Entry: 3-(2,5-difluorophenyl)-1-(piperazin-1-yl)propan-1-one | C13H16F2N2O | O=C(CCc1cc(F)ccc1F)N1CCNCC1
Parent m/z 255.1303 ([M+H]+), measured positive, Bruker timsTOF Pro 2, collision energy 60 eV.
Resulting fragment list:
strong (>30%): 101.0389 [C8H5+] 127.0358 [C7H5F2+]
medium (5-30%): 75.0236 121.0451 [C8H6F+] 87.0921 [C4H11N2+] 95.0297 [C6H4F+] 129.0452 74.0154 [C6H2+]
weak (<5%): 141.0523 [C8H7F2+] 107.0287 [C7H4F+] 115.0348 [C6H5F2+]
Collision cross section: 153.1
